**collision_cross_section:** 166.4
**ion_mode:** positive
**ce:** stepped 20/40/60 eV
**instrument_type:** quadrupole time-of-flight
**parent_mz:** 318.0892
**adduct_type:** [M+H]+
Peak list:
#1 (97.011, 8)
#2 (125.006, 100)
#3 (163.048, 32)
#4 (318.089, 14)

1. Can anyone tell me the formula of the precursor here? C13H15F3N3OS+
2. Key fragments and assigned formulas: 163.048 C6H6F3N2+, 125.006 C6H5OS+
3. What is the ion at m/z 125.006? C6H5OS+
4. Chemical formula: C13H14F3N3OS
5. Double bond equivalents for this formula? 7
6. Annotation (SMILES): Cc1ccsc1C(=O)N(C)Cc1nccn1CC(F)(F)F
7. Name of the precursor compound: N,3-dimethyl-N-{[1-(2,2,2-trifluoroethyl)-1H-imidazol-2-yl]methyl}thiophene-2-carboxamide
